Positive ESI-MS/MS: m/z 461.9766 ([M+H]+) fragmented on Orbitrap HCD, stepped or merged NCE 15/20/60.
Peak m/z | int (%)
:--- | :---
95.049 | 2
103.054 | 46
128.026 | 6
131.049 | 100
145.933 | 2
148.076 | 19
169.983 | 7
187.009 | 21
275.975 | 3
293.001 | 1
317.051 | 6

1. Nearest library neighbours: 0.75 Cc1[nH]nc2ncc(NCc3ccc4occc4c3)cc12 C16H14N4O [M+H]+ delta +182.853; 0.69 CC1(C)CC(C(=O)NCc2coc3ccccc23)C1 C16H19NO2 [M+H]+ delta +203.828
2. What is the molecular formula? C18H15Cl4N3OS
3. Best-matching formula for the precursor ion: C18H16Cl4N3OS+
4. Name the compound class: Phenylpropanoids and polyketides > Cinnamic acids and derivatives > Cinnamic acid amides
5. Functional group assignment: amide; aniline nitrogen; benzene ring; aryl chloride
6. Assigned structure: O=C(C=Cc1ccccc1)NC(NC(=S)Nc1ccc(Cl)cc1)C(Cl)(Cl)Cl
